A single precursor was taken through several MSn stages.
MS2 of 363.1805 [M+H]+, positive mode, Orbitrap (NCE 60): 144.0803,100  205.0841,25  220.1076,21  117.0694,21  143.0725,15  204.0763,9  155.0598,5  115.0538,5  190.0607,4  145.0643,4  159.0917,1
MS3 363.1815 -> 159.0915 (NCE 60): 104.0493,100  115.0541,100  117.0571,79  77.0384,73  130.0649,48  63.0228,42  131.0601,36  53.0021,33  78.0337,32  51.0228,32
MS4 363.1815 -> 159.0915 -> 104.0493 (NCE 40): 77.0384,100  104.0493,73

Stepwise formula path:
C21H23N4O2+ -(C11H12N2O2)-> C10H11N2+ -(C3H5N)-> C7H6N+
{"formula": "C21H22N4O2", "smiles": "Cc1noc2nc(C(C)C)cc(C(=O)NCCc3c[nH]c4ccccc34)c12"}
